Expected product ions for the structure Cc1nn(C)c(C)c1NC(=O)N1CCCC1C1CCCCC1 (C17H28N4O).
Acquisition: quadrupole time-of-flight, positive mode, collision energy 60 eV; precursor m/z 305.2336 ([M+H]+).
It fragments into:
LARGE [>30%] | 152.0826
MEDIUM [5-30%] | 82.0655, 83.0609, 95.0606, 109.0769, 110.0846, 111.0561, 121.0403, 124.0872, 135.0562, 136.0512, 137.0593
SMALL [<5%] | 80.0501, 81.0580, 81.0705, 95.0861, 96.0686, 97.0402, 107.0624, 122.0357
